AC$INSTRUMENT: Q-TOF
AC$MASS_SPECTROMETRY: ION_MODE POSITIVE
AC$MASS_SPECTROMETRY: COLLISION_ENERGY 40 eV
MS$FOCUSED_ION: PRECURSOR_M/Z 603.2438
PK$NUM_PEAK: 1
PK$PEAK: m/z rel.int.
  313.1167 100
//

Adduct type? [2M+Na]+. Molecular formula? C15H18N2O4.
